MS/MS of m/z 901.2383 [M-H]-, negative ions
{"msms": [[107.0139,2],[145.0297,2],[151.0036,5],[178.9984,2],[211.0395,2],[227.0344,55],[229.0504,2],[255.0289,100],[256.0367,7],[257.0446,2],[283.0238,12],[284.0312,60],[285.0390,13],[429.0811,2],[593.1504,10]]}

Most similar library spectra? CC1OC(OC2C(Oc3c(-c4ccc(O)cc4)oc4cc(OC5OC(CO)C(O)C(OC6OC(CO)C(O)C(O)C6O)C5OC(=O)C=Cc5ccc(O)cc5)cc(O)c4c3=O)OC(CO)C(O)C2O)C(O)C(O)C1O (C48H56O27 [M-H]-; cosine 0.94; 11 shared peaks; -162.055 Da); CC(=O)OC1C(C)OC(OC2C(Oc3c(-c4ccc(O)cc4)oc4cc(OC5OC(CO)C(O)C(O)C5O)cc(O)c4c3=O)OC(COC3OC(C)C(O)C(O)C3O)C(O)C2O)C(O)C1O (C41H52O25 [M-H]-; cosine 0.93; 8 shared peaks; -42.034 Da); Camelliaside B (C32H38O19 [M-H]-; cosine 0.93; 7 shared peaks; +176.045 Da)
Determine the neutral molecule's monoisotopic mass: 902.2481
Which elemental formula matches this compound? C42H46O22
Characteristic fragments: 151.0036 = flavonoid A-ring RDA ion (1,3A-)
Class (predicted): Phenylpropanoids and polyketides > Flavonoids > Flavonoid glycosides
Substructures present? ester, phenol, alcohol, glycoside, benzene ring
Structural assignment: CC1OC(OC2C(Oc3c(-c4ccc(O)cc4)oc4cc(OC5OC(CO)C(O)C(O)C5OC(=O)C=Cc5ccc(O)cc5)cc(O)c4c3=O)OC(CO)C(O)C2O)C(O)C(O)C1O
Which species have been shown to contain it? Allium ursinum
Which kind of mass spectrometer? Orbitrap ID-X
CE: merged NCE 20/30/60
